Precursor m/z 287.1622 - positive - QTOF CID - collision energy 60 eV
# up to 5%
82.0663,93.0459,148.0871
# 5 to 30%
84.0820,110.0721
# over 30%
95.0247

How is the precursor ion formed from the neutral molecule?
[M+H]+
For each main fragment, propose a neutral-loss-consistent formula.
110.0721 C5H8N3+, 95.0247 C4H3N2O+, 84.0820 C5H10N+
Elemental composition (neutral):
C14H18N6O
Functional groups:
amide, aniline nitrogen, piperidine, pyrazole
Title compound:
6-methyl-N-[1-(1H-pyrazole-3-carbonyl)piperidin-4-yl]pyridazin-3-amine
Assigned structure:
Cc1ccc(NC2CCN(C(=O)c3cc[nH]n3)CC2)nn1
